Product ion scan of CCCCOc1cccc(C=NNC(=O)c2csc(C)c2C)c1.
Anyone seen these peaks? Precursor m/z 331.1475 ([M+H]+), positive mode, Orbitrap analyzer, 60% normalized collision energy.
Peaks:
strong (>30%): 139.021
medium (5-30%): 120.044 113.042 111.026 79.054 65.038 58.995 57.070
